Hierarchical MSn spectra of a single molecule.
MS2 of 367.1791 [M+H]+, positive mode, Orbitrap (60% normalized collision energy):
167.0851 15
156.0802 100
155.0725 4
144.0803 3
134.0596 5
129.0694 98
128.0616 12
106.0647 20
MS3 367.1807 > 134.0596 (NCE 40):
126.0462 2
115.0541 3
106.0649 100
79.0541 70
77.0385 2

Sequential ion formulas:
C25H23N2O+ -(C17H15N)-> C8H8NO+
Q: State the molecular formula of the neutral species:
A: C25H22N2O
Q: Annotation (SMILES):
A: O=C(C(c1ccccc1)c1ccccc1)N1CCc2[nH]c3ccccc3c2C1
